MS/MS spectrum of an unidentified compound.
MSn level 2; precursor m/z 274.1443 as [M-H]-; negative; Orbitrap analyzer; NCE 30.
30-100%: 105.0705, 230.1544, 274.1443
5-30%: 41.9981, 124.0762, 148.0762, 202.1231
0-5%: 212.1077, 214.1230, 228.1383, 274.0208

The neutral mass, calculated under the [M-H]- assumption, is 274.1443 + 1.0073 = 275.1516 Da.
Considering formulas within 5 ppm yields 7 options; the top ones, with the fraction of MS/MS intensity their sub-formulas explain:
C11H22ClN5O +1.0 ppm, 38%
C10H22N5O2P +1.7 ppm, 52%
C16H21NO3 -2.1 ppm, 100%
C9H18FN7O2 +3.5 ppm, 50%
C9H21N7OS -4.6 ppm, 42%
Final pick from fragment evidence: C16H21NO3, at -2.1 ppm, RDBE 7.
Peak-by-peak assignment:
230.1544 C15H20NO-, loss of carbon dioxide (CO2)
214.1230 C14H16NO-, loss of acetic acid (C2H4O2)
202.1231 C13H16NO-, loss of C3H4O2
148.0762 C9H10NO-, loss of C7H10O2
124.0762 C7H10NO-, loss of C9H10O2
105.0705 C8H9-, loss of C8H11NO3
41.9981 CNO-, loss of C15H20O2; cyanate
Verdict: Cc1cccc(C(=O)N2CCC(CC(=O)O)CC2)c1C (formula C16H21NO3).
